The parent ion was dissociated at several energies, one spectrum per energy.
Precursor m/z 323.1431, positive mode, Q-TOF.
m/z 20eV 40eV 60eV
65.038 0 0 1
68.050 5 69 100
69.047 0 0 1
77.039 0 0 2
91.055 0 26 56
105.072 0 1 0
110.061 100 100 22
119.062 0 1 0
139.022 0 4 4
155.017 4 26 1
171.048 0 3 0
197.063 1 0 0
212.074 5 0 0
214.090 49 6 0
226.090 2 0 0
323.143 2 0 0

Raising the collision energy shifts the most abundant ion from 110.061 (C6H8NO+) to 68.050 (C4H6N+).
{"adduct": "[M+H]+", "formula": "C16H22N2O3S", "smiles": "N(Cc1c(C)noc1C)C(C)CS(=O)(=O)c1ccc(C)cc1"}
